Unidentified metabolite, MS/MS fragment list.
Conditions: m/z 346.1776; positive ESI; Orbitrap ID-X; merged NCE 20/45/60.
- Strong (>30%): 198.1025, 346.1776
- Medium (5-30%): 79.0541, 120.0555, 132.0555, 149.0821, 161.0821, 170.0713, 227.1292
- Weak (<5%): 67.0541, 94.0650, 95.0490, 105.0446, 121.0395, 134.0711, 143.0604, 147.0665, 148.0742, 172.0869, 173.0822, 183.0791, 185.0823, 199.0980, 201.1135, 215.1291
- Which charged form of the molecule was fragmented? [M+H]+
- What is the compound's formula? C19H19N7
- Translate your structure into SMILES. Cn1c(N2CCC3CN(c4ccc(C#N)cn4)CC32)nc2cccnc21
